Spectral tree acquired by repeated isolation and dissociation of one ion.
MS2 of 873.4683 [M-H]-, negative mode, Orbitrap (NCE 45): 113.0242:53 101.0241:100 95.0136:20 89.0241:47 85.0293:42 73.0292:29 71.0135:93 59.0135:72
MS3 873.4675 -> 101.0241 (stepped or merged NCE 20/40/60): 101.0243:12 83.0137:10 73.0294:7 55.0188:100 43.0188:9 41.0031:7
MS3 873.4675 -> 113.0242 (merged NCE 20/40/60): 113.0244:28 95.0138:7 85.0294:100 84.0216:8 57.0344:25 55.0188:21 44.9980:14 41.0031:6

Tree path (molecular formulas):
C40H73O20- -(C36H68O17)-> C4H5O3-
C40H73O20- -(C35H68O17)-> C5H5O3-
- Top-ranked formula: C40H74O20
- Top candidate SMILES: O(C(CCCCCCCCCCCC(CC(=O)O)OC1OC(CO)C(O)C(O)C1O)CCCCCC(C)OC1OC(CO)C(O)C(O)C1O)C1OC(CO)C(O)C(O)C1O
